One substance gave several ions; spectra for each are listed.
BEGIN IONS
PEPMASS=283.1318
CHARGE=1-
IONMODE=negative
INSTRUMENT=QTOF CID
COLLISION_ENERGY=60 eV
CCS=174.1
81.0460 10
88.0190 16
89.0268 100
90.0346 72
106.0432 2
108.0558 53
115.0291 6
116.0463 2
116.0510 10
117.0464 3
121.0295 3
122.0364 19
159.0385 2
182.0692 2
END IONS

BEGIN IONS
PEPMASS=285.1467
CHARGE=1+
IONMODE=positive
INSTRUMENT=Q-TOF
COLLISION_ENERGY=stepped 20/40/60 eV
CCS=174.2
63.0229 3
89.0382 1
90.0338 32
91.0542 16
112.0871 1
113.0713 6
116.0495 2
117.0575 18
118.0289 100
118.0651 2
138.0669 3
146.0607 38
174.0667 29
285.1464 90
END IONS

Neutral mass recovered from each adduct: 284.1391 from 283.1318 as [M-H]-; 284.1394 from 285.1467 as [M+H]+.
1. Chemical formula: C14H16N6O
2. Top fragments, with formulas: from the [M+H]+ precursor, 174.0667 C9H8N3O+, 138.0669 C6H8N3O+
3. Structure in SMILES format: n1nc2cc(C(=O)Nc3cc(C)nn3C)ccc2n1CC
